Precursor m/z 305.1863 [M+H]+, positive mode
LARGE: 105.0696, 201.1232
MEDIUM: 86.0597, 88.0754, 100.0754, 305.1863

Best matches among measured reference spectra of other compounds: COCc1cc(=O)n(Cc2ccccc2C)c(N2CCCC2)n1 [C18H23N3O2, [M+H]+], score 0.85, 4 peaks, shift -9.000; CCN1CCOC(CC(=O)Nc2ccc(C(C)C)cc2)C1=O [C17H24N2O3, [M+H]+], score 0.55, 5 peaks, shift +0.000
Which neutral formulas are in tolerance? C17H24N2O3 (+1.1 ppm), C10H24N8OS (-1.2 ppm), C15H26F2N2S (+1.8 ppm), C15H29O4P (-4.3 ppm), C11H25N6O2P (+4.5 ppm); 8 CHNOPSFCl formulas within 5 ppm
Which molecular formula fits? C17H24N2O3
Ring/double-bond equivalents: 7
Structure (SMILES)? CC(c1ccccc1)N1CCOC(C(=O)N2CCOCC2)C1
Which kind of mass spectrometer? Orbitrap ID-X
Collision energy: NCE 30
